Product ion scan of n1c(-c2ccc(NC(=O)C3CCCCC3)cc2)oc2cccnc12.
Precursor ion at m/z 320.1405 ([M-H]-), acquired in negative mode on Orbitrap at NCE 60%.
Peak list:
(117.0456,18)
(210.0672,13)
(227.1191,100)
(320.1415,7)
